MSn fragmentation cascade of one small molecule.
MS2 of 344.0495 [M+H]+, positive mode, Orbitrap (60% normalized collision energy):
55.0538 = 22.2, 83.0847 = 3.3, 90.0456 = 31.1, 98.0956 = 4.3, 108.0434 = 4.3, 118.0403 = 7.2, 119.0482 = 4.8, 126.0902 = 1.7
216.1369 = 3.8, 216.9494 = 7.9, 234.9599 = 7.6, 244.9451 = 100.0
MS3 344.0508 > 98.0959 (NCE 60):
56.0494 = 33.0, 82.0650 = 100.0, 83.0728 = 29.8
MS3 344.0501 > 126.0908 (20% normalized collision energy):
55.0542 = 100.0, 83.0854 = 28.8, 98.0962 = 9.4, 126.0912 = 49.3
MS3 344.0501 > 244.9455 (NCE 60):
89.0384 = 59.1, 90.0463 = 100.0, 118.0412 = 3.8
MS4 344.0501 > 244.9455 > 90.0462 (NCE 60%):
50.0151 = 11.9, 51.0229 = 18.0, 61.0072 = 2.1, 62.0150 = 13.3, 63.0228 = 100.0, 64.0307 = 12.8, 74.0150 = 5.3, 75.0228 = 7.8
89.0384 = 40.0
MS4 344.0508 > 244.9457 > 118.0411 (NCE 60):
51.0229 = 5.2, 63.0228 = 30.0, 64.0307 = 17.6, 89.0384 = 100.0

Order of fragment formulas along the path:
C14H19INO+ -(C8H7IO)-> C6H12N+
C14H19INO+ -(C7H7I)-> C7H12NO+
C14H19INO+ -(C6H13N)-> C8H6IO+ -(CIO)-> C7H6+
C14H19INO+ -(C6H13N)-> C8H6IO+ -(I)-> C8H6O+
Provide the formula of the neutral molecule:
C14H18INO
What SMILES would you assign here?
Cc1ccc(C(=O)N2CCCCCC2)cc1I
